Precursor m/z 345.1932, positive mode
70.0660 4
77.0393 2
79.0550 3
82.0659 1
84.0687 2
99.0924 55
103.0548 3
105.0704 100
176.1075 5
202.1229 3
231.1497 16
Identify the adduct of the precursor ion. [M+H]+
Monoisotopic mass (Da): 344.1848
Identify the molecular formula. C18H24N4O3
DBE: 9
Give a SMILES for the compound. COCc1noc(CN2CCN(C(=O)C(C)c3ccccc3)CC2)n1
Instrument: Bruker timsTOF Pro 2
Which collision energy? 40 eV
Collision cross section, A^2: 185.6
